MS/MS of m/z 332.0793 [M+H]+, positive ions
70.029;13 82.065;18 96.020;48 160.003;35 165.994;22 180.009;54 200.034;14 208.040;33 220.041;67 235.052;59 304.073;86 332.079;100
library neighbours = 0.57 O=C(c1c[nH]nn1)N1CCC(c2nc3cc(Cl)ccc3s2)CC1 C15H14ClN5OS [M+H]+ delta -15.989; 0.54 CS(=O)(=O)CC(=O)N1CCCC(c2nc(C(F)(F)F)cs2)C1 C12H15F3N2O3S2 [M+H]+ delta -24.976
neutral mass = 331.0715
candidate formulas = C13H17NO7S (-1.7 ppm), C12H12F3N5OS (+1.7 ppm), C14H13N5O3S (-5.7 ppm), C10H16ClF2N3O5 (-7.9 ppm); 73 CHNOPSFCl formulas within 10 ppm
formula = C12H12F3N5OS
precursor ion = C12H13F3N5OS+
smiles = FC(F)(F)c1csc(C2CCCN(C(=O)c3c[nH]nn3)C2)n1
name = 1-(1H-1,2,3-triazole-4-carbonyl)-3-[4-(trifluoromethyl)-1,3-thiazol-2-yl]piperidine
instrument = Bruker timsTOF Pro 2
collision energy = 20/40/60 eV combined
ccs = 163.8
